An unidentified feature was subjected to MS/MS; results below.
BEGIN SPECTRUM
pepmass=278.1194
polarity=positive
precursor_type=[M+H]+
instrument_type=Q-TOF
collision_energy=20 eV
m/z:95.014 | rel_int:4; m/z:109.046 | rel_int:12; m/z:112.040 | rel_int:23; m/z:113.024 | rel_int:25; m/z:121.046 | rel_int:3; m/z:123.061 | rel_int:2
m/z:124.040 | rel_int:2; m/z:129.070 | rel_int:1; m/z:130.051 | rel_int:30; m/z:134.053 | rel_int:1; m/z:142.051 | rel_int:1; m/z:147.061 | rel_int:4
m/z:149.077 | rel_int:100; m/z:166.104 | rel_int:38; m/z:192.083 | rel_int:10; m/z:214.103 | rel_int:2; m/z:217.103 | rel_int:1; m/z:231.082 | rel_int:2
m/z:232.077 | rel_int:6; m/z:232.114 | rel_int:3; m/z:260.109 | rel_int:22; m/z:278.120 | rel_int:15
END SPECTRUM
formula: C15H16FNO3
smiles: O=C(O)C1(C(=O)NCC2(c3ccccc3F)CC2)CC1
